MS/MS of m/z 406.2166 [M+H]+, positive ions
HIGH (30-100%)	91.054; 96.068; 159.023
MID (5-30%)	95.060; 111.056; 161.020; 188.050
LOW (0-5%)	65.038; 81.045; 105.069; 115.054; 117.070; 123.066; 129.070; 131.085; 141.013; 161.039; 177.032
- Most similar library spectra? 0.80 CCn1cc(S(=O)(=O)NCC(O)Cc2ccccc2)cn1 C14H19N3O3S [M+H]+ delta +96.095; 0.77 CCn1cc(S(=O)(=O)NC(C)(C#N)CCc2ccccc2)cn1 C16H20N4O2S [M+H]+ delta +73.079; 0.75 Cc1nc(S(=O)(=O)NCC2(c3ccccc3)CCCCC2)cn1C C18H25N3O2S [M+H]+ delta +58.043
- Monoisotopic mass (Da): 405.2086
- Formulas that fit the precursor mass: C21H31N3O3S (+1.8 ppm), C11H32N7O7P (-1.9 ppm), C15H29FN7O3P (+9.8 ppm); 77 CHNOPSFCl formulas within 10 ppm
- What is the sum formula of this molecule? C21H31N3O3S
- Characteristic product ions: 91.054 = benzyl/tropylium
- What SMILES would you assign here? Cc1nn(C(C)(C)C)c(C)c1S(=O)(=O)N1CC(OCCCc2ccccc2)C1
- Which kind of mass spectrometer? Bruker timsTOF Pro 2
- Collision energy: 60 eV
- CCS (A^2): 195.2
